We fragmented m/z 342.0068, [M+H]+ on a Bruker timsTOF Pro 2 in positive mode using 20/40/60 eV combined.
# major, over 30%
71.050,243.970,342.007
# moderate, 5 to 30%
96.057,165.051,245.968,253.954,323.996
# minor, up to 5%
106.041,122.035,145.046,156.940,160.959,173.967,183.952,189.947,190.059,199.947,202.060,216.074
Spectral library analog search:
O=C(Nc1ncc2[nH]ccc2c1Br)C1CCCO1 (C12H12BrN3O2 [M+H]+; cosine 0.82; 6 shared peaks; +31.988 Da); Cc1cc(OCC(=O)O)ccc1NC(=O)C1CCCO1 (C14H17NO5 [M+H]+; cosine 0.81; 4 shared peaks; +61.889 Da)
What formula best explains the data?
C10H11BrF3N3O2
Parent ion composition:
C10H12BrF3N3O2+
Fragmentation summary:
323.996 C10H10BrF3N3O+, 253.954 C6H4BrF3N3+, 243.970 C5H6BrF3N3+, 71.050 C4H7O+
Detected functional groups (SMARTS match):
amide, pyrazole, trifluoromethyl, aryl bromide
Tentative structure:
O=C(Nc1nn(CC(F)(F)F)cc1Br)C1CCCO1
Which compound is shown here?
(2R)-N-[4-bromo-1-(2,2,2-trifluoroethyl)-1H-pyrazol-3-yl]oxolane-2-carboxamide
